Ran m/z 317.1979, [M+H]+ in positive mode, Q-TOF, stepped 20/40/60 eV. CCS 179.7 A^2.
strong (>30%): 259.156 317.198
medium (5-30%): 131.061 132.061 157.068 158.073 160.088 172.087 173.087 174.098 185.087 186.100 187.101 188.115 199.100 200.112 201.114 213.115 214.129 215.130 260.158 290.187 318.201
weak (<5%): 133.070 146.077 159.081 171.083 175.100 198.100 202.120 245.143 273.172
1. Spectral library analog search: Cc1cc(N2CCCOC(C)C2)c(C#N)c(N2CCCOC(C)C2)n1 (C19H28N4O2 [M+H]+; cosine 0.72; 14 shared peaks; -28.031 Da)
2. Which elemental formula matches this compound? C17H24N4O2
3. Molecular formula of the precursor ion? C17H25N4O2+
4. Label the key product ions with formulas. 290.187 C16H24N3O2+, 259.156 C14H19N4O+, 215.130 C12H15N4+, 201.114 C11H13N4+, 199.100 C11H11N4+
5. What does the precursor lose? CHN (hydrogen cyanide) to 290.187
6. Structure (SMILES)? Cc1cc(N2CCOC(C)C2)nc(N2CCOC(C)C2)c1C#N
